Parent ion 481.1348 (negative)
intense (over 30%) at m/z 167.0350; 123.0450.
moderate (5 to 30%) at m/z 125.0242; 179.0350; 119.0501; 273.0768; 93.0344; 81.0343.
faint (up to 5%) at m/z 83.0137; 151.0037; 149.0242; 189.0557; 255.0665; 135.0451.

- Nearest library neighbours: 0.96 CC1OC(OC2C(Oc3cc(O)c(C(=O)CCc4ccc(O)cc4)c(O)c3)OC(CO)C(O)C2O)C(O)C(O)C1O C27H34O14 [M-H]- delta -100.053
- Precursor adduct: [M+HCOO]-
- Identify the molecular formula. C21H24O10
- Can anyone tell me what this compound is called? Phlorizin
- Annotation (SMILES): O=C(CCc1ccc(O)cc1)c1c(O)cc(O)cc1OC1OC(CO)C(O)C(O)C1O
- Instrument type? Orbitrap ID-X
- Energy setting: NCE 60
